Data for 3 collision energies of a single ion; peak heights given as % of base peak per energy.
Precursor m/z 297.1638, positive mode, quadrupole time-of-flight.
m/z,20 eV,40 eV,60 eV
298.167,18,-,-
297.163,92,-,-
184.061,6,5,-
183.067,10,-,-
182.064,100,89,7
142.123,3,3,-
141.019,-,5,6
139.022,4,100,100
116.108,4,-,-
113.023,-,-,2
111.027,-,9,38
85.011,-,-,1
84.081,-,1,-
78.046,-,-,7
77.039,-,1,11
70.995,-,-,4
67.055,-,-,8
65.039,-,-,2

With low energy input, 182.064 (C9H12NOS+) is the prominent product ion; with high energy input, 139.022 (C7H7OS+) is.
Ion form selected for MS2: [M+H]+
Which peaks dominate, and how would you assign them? 182.064 C9H12NOS+, 139.022 C7H7OS+, 111.027 C6H7S+, 77.039 C6H5+
Suggest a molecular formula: C15H24N2O2S
Structure, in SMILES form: COC1CCN(CCNC(=O)c2cc(C)sc2C)CC1
